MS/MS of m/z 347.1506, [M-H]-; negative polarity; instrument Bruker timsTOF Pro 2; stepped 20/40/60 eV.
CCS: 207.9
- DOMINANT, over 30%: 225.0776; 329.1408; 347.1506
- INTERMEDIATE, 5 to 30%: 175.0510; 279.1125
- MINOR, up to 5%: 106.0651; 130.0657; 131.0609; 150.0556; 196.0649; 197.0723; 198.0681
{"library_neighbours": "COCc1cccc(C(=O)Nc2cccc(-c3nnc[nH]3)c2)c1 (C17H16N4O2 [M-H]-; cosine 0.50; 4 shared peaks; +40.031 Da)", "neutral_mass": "348.1586", "formula": "C20H20N4O2", "rdbe": "13", "smiles": "Cc1cccc(NC(=O)c2cc[nH]n2)c1C(=O)NCCc1ccccc1"}
